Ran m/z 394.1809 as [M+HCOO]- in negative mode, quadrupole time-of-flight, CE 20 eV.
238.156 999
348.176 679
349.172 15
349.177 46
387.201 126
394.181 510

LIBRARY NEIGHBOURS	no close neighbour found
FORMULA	C18H27N3O2S
FRAGMENTS	348.176 C18H26N3O2S-; 238.156 C12H20N3O2-
SMILES	O=C(NCCc1cccs1)NC1CCN(C(=O)C2CCCCC2)C1
